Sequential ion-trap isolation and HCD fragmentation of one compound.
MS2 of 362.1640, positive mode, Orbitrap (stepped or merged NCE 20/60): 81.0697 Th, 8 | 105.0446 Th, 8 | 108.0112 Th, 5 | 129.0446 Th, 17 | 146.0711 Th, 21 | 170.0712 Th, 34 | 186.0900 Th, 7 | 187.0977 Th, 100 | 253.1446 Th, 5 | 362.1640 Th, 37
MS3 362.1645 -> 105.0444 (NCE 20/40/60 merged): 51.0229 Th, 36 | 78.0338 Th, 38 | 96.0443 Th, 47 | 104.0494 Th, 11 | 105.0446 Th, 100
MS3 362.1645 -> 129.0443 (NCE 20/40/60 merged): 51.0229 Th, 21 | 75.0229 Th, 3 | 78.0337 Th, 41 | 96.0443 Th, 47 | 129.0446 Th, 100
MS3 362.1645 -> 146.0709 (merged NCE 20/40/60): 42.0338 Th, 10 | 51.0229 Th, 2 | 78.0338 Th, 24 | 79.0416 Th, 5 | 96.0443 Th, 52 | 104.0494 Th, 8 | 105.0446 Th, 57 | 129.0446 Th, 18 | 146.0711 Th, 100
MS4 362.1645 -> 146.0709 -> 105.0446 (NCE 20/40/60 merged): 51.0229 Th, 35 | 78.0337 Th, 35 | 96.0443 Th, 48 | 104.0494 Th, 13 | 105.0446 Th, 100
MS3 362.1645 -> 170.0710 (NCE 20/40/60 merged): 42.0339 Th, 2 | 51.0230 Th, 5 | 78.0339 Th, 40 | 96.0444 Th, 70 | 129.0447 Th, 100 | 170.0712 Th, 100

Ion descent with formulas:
C17H24N5O2S+ -(C11H19N3O2S)-> C6H5N2+
C17H24N5O2S+ -(C9H16N2O2S)-> C8H8N3+ -(C2H3N)-> C6H5N2+
C17H24N5O2S+ -(C7H16N2O2S)-> C10H8N3+
{"adduct": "[M+H]+", "formula": "C17H23N5O2S", "smiles": "Cc1nc(NC2CCCC2CNS(C)(=O)=O)cc(-c2ccccn2)n1"}
